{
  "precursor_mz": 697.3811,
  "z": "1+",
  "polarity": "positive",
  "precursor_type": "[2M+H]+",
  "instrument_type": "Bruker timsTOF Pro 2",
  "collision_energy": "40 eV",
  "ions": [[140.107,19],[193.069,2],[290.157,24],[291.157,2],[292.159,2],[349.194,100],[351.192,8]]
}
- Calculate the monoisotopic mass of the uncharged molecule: 348.1871
- Anyone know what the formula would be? C19H28N2O2S
- Functional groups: amide, thiophene
- Proposed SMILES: CC(=O)NC1CCC(NC(=O)c2csc(C3CCCCC3)c2)CC1
- Name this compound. 5-cyclohexyl-N-(4-acetamidocyclohexyl)thiophene-3-carboxamide
